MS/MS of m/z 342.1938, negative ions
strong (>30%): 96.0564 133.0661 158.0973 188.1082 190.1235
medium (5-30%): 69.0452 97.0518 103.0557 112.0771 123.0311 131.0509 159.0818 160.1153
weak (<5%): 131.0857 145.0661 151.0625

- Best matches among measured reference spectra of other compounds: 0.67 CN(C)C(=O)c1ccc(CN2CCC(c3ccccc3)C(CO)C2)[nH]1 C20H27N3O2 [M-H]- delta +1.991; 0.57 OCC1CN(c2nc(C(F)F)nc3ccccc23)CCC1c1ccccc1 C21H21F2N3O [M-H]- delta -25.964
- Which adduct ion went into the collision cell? [M-H]-
- Possible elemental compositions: C18H25N5O2 (+0.7 ppm), C12H31Cl2N7 (-2.1 ppm), C13H26ClN9 (+3.2 ppm); 28 CHNOPSFCl formulas within 10 ppm
- Empirical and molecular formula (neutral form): C18H25N5O2
- Structure, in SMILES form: C1CC(c2ccccc2)C(CO)CN1C(=O)NCc1ncnn1CC
- Which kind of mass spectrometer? Bruker timsTOF Pro 2
- Energy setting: 40 eV
- Collision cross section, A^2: 184.9
